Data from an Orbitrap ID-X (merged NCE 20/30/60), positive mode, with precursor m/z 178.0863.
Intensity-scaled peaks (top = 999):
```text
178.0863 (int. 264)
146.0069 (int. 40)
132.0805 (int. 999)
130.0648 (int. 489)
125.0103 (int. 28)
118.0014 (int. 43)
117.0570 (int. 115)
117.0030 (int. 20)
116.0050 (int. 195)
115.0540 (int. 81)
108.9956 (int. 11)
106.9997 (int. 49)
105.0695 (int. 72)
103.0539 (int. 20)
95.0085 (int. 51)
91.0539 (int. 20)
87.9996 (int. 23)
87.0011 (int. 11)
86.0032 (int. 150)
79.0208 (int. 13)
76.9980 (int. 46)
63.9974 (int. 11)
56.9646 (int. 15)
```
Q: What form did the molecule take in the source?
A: [M+H]+
Q: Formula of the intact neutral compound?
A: C10H11NO2
Q: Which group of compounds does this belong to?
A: Organoheterocyclic compounds > Tetrahydroisoquinolines
Q: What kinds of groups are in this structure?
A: carboxylic acid, secondary amine, benzene ring
Q: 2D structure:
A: O=C(O)C1Cc2ccccc2CN1
